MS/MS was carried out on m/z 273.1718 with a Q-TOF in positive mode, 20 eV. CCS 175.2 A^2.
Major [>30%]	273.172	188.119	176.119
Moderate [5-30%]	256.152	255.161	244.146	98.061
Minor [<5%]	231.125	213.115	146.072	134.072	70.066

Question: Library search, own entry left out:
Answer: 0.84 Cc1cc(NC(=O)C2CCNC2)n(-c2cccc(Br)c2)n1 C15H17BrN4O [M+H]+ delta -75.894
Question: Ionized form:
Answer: [M+H]+
Question: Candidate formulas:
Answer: C15H20N4O (+3.0 ppm), C15H28S2 (+4.7 ppm), C9H22F2N4O3 (-5.4 ppm); 11 CHNOPSFCl formulas within 10 ppm
Question: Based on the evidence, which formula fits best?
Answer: C15H20N4O
Question: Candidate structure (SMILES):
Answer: CC(C)n1cc2cc(NC(=O)C3CCNC3)ccc2n1
